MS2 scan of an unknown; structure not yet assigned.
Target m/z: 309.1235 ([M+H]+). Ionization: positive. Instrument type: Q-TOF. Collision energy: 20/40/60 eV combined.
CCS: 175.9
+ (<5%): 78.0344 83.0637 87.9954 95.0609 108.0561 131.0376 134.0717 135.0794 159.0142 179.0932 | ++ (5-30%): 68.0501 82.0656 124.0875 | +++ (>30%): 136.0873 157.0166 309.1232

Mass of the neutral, [M+H]+ basis: 309.1235 - 1.0073 = 308.1162 Da
formula_candidates=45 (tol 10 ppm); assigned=C13H17ClN6O; error=+3.2 ppm; rdbe=8
Major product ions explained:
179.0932 C8H11N4O+, loss of C5H7ClN2
157.0166 C6H6ClN2O+, loss of C7H12N4
136.0873 C7H10N3+, loss of C6H8ClN3O
124.0875 C6H10N3+, loss of C7H8ClN3O
The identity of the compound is Cc1c(Cl)c(C(=O)NCc2nnc(C3CC3)n2C)nn1C, formula C13H17ClN6O.
